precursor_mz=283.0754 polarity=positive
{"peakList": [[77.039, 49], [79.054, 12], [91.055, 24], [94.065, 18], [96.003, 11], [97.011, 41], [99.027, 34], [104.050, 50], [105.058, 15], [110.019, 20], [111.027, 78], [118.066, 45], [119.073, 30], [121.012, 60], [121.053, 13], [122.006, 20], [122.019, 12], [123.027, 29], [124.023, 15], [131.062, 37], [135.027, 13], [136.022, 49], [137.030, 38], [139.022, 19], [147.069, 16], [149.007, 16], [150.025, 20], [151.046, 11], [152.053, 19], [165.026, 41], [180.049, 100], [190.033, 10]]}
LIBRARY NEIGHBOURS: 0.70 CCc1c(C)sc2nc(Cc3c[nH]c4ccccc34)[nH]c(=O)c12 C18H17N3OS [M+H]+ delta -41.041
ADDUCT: [M+H]+
CANDIDATE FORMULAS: C6H13F3N2O7 (+2.3 ppm), C12H14N2O4S (+2.5 ppm), C15H10F4O (+4.8 ppm), C10H17ClFN2O2P (-6.7 ppm), C14H12F2O4 (-7.9 ppm); 44 CHNOPSFCl formulas within 10 ppm
FORMULA: C12H14N2O4S
SMILES: CCc1c(C)sc2[nH]c(COCC(=O)O)nc(=O)c12
INSTRUMENT: Bruker timsTOF Pro 2
COLLISION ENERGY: 60 eV
CCS: 158.8
